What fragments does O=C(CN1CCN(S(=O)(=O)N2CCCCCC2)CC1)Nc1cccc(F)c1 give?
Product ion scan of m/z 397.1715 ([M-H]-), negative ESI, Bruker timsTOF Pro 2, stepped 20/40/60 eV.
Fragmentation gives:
strong (>30%): 220.0895,397.1719 | medium (5-30%): 110.0420,177.0711,218.1099,298.0677 | weak (<5%): 78.9743,109.0403,125.0716,167.0627,193.0781,207.0948,260.1436
CCS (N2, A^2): 186.9
